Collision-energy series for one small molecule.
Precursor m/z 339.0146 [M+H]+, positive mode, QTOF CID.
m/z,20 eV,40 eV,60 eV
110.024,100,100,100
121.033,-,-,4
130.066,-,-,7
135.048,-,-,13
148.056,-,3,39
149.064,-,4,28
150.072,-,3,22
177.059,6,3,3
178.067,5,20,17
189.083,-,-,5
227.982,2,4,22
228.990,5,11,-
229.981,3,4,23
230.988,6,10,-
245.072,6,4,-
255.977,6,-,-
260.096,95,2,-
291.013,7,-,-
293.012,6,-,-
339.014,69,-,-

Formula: C14H12BrFN2O2
Smiles: Cc1cc(C(=O)N2CCCc3cc(Br)cc(F)c32)no1
